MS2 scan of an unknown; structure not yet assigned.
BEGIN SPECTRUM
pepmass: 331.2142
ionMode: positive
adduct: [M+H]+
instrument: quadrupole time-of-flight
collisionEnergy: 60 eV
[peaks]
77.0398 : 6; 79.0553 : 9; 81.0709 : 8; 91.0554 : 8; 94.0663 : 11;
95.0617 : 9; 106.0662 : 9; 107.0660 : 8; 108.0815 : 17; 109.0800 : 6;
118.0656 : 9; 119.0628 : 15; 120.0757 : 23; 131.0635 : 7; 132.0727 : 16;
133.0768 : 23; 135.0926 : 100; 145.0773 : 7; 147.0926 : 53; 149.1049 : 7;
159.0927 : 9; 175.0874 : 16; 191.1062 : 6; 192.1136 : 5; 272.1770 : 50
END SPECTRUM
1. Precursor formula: C18H27N4O2+
2. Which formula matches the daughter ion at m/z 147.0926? C9H11N2+
3. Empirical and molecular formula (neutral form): C18H26N4O2
4. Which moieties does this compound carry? amide; secondary amine; imidazole
5. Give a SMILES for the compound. O=C(Cn1cnc2c1CCNC21CCOCC1)NCC1CC=CC1
